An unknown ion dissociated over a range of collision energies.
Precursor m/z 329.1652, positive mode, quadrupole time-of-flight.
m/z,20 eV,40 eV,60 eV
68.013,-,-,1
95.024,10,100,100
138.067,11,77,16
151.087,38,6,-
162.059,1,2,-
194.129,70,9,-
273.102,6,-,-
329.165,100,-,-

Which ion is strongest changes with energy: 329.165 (C14H25N4O3S+) at the low end, 95.024 (C4H3N2O+) at the high end.
- Which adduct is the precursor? [M+H]+
- For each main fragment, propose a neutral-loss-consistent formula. 194.129 C10H16N3O+, 151.087 C8H11N2O+, 138.067 C6H8N3O+, 95.024 C4H3N2O+
- So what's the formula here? C14H24N4O3S
- Proposed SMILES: CC(C)(C)n1cc(C(=O)NCCN2CCS(=O)(=O)CC2)cn1
